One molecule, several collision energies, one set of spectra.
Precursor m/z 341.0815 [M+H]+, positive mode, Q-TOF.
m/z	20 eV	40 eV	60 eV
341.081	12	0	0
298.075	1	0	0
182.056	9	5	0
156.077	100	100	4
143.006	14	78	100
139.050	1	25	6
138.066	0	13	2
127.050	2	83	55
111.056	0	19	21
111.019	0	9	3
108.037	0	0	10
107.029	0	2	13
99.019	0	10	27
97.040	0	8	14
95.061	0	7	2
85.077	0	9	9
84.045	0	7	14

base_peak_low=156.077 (C6H10N3O2+); base_peak_high=143.006 (C7H5ClF+)
FRAGMENTS: 156.077 C6H10N3O2+, 143.006 C7H5ClF+, 139.050 C6H7N2O2+, 138.066 C6H8N3O+, 127.050 C5H7N2O2+, 111.056 C5H7N2O+, 108.037 C7H5F+, 107.029 C7H4F+
FORMULA: C14H14ClFN4O3
SMILES: O=C1NC(=O)C2(CCN(C(=O)NCc3c(F)cccc3Cl)C2)N1
NAME: N-[(2-chloro-6-fluorophenyl)methyl]-2,4-dioxo-1,3,7-triazaspiro[4.4]nonane-7-carboxamide
